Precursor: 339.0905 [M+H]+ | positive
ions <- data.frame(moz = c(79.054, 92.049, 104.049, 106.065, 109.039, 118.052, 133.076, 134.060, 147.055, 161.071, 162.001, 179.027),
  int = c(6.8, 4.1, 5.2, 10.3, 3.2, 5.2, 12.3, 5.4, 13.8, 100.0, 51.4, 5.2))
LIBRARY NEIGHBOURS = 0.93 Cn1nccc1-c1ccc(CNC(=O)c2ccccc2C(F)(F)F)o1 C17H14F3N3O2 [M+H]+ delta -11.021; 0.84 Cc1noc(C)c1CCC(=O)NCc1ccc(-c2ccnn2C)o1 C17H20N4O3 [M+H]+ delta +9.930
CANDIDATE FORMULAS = C17H14N4O2S (-1.5 ppm), C17H20ClO3P (-1.9 ppm), C10H11FN10OS (+3.0 ppm), C12H18O11 (-5.0 ppm); 47 CHNOPSFCl formulas within 5 ppm
FORMULA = C17H14N4O2S
PRECURSOR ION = C17H15N4O2S+
FRAGMENTS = 179.027 C8H7N2OS+, 162.001 C8H4NOS+, 161.071 C9H9N2O+, 147.055 C8H7N2O+, 133.076 C8H9N2+, 118.052 C7H6N2+
SMILES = Cn1nccc1-c1ccc(CNC(=O)c2ccc3ncsc3c2)o1
INSTRUMENT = Orbitrap ID-X
COLLISION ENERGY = 60% (normalized)
